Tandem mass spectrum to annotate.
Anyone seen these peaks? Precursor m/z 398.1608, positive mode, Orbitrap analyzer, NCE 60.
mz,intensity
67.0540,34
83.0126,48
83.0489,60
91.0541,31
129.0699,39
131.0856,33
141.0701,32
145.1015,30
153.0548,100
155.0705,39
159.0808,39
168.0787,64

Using [M+H]+, the arithmetic 398.1608 - 1.0073 gives 397.1535 Da for M.
5 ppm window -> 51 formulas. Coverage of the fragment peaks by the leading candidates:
C19H24FNO7 -0.4 ppm, 100%
C15H23N7O4S +0.8 ppm, 100%
C13H25FN5O6P +2.2 ppm, 87%
C22H23NO6 +2.5 ppm, 100%
C20H25F2NO3S +3.0 ppm, 100%
Candidate C22H23NO6 preferred (+2.5 ppm, RDBE 12); candidates such as C19H24FNO7 achieve the same coverage only with more heteroatom kinds.
Fragment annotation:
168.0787 C9H12O3+, loss of C13H12NO3
159.0808 C11H11O+, loss of C11H13NO5
155.0705 C8H11O3+, loss of C14H13NO3
153.0548 C8H9O3+, loss of C14H15NO3
141.0701 C11H9+, loss of C11H15NO6
83.0489 C5H7O+, loss of C17H17NO5
67.0540 C5H7+, loss of C17H17NO6
Cleavage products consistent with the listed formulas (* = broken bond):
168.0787 *C(*)c1oc(OC)c(C)c(=O)c1C
155.0705 *c1oc(OC)c(C)c(=O)c1C
153.0548 *c1oc(OC)c(C)c(=O)c1C
83.0489 *C=C1COC(*)C1
Name: Aureothin; Formula: C22H23NO6; SMILES: COc1oc(C2CC(=CC(C)=Cc3ccc([N+](=O)[O-])cc3)CO2)c(C)c(=O)c1C
What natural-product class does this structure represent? Polyketides / Cyclic polyketides
Taxa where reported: Streptomyces thioluteus, Streptomyces orinoci
